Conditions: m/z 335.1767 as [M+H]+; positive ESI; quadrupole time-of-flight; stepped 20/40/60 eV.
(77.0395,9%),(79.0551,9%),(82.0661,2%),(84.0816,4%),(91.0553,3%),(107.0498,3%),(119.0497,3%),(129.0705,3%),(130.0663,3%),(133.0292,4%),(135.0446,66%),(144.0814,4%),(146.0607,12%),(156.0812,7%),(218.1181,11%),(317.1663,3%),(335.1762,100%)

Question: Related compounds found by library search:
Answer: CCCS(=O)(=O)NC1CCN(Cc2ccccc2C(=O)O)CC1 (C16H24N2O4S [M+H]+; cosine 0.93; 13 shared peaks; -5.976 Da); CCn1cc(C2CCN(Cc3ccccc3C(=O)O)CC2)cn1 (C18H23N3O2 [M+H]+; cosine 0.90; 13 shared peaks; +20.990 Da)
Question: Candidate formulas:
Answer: C19H27O3P (-1.1 ppm), C13H26F4N2OS (-2.3 ppm), C21H22N2O2 (+3.9 ppm), C14H27FN4S2 (+9.9 ppm); 38 CHNOPSFCl formulas within 10 ppm
Question: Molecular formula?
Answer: C21H22N2O2
Question: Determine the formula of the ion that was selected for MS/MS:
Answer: C21H23N2O2+
Question: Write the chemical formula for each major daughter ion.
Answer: 218.1181 C13H16NO2+; 146.0607 C9H8NO+; 135.0446 C8H7O2+; 79.0551 C6H7+; 77.0395 C6H5+
Question: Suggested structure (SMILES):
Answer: O=C(O)c1ccccc1CN1CCC(c2c[nH]c3ccccc23)CC1
